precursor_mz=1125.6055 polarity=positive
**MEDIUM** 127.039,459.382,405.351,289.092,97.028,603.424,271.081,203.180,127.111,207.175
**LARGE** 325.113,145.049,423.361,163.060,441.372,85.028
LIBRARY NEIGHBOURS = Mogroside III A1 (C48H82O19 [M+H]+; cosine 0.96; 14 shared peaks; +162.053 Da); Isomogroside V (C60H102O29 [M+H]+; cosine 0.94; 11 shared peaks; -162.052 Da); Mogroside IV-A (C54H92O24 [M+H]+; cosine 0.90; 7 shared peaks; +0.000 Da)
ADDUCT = [M+H]+
FORMULA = C54H92O24
PRECURSOR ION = C54H93O24+
FRAGMENTS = 603.424 C36H59O7+; 163.060 C6H11O5+; 145.049 C6H9O4+; 127.039 C6H7O3+; 97.028 C5H5O2+; 85.028 C4H5O2+
CLASS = Lipids and lipid-like molecules > Steroids and steroid derivatives
GROUPS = alcohol, glycoside, steroid-type tetracycle
NAME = Siamenoside I
SMILES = CC(CCC(OC1OC(COC2OC(CO)C(O)C(O)C2O)C(O)C(O)C1OC1OC(CO)C(O)C(O)C1O)C(C)(C)O)C1CCC2(C)C3CC=C4C(CCC(OC5OC(CO)C(O)C(O)C5O)C4(C)C)C3(C)C(O)CC12C
REPORTED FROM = Siraitia siamensis, Siraitia grosvenorii
INSTRUMENT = Orbitrap ID-X
COLLISION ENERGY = NCE 20
